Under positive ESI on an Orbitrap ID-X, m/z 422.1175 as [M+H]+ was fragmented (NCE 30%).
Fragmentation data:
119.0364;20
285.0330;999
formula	C22H19N3O4S
precursor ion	C22H20N3O4S+
smiles	c1ccc(NS(=O)(=O)c2ccc(C#N)cc2)cc1C(=O)Nc1ccccc1OCC
